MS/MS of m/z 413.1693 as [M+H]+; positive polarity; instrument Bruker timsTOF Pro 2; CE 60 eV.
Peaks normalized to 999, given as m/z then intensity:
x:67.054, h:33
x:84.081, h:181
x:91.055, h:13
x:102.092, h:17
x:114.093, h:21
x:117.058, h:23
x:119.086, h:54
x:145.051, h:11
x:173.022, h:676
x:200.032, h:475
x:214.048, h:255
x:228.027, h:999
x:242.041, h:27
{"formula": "C20H23F3N2O4", "smiles": "O=C(c1cc2ccc(OC(F)(F)F)cc2[nH]1)N1CCC(OC2CCOCC2)CC1"}
